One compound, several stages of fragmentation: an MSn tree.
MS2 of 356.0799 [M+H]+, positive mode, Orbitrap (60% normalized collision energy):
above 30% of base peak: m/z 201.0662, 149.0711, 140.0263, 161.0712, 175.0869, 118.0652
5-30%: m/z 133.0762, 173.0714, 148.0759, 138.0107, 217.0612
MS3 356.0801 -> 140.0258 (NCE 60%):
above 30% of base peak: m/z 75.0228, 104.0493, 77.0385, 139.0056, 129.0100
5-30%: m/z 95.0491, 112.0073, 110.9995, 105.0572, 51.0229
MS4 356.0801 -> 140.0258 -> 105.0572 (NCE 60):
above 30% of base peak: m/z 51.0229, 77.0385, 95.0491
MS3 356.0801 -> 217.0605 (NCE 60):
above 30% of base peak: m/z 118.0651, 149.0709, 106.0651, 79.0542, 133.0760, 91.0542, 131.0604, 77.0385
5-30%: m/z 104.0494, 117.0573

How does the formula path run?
C18H15ClN3O3+ -(C11H8N2O3)-> C7H7ClN+ -(Cl)-> C7H7N+
C18H15ClN3O3+ -(C7H6ClN)-> C11H9N2O3+
formula: C18H14ClN3O3
smiles: Cc1cc(C)c2c3c(oc2n1)C(=O)N(c1cccc(Cl)c1)CC(=O)N3
